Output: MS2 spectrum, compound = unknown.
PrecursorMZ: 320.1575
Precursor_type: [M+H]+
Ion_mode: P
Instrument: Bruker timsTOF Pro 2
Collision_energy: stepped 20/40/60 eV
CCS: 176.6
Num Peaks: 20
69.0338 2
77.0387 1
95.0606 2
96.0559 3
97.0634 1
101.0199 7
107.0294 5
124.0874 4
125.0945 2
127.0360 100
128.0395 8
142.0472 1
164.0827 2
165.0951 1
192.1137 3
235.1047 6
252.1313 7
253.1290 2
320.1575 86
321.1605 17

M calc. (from [M+H]+): 320.1575 - 1.0073 = 319.1502 Da
formula_candidates=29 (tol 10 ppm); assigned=C17H19F2N3O; error=+1.9 ppm; rdbe=9
Assigned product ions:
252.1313 C13H16F2N3+, loss of C4H4O
127.0360 C7H5F2+, loss of C10H15N3O
124.0874 C6H10N3+, loss of C11H10F2O
107.0294 C7H4F+, loss of C10H16FN3O
Substructure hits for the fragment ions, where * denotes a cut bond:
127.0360 *Cc1cccc(F)c1F
The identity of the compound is Fc1cccc(CN2CCCC(c3noc(C4CC4)n3)C2)c1F, formula C17H19F2N3O.
